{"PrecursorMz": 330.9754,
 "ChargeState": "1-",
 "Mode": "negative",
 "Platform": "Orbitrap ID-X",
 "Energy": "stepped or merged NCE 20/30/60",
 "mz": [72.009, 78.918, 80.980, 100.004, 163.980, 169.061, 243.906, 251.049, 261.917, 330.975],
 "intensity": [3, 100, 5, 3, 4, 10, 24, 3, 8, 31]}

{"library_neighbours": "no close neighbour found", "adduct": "[M-H]-", "formula": "C11H13BrN2O3S", "fragments": "243.906 C7H3BrNO2S-; 169.061 C7H9N2O3-; 163.980 C7H2NO2S-; 80.980 C4HS-; 78.918 Br-", "smiles": "O=C(NCC(=O)N1CCOCC1)c1csc(Br)c1"}
